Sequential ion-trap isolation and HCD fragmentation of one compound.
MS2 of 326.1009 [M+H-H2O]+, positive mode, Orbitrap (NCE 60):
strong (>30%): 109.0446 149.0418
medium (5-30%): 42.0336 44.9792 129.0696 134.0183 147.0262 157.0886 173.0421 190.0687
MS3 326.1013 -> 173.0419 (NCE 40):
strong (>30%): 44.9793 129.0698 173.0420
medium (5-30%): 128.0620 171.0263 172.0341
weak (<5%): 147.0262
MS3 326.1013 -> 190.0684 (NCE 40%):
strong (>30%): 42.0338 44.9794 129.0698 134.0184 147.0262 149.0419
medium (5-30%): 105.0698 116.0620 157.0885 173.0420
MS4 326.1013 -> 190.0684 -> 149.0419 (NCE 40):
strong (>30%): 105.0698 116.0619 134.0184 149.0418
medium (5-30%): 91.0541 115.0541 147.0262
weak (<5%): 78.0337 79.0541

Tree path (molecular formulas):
C19H17FNOS+ -(C8H8FNO)-> C11H9S+
C19H17FNOS+ -(C8H5FO)-> C11H12NS+ -(C2H3N)-> C9H9S+
{"formula": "C19H18FNO2S", "smiles": "CC(O)(CNC(=O)Cc1ccc(F)cc1)c1cc2ccccc2s1"}
